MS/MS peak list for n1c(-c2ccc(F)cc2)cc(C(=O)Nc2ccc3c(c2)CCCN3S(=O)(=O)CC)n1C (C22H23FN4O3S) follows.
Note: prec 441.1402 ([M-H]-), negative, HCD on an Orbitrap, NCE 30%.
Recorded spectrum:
strong (>30%): 93.0010 [C2H5O2S-] 347.1313 [C20H16FN4O-]
medium (5-30%): 63.9619 [O2S-] 171.0557 175.0671
